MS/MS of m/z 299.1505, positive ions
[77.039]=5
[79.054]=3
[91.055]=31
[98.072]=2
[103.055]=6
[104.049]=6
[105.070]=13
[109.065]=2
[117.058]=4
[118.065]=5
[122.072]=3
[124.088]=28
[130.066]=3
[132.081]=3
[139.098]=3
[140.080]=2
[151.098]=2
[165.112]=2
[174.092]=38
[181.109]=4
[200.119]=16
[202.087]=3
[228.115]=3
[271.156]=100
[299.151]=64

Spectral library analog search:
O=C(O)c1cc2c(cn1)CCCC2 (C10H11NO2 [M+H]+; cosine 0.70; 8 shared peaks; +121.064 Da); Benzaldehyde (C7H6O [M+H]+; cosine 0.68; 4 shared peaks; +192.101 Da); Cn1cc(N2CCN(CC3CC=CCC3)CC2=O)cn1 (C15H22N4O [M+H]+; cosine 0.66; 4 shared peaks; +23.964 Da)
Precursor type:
[M+H-CH3OH]+
Molecule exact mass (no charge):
330.1692
Write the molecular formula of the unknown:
C17H22N4O3
Precursor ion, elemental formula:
C16H19N4O2+
SMILES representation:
CCc1n[nH]c(C2CN(C(=O)C(OC)c3ccccc3)CCO2)n1
Instrument:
Bruker timsTOF Pro 2
Energy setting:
20/40/60 eV combined
CCS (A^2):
165.4
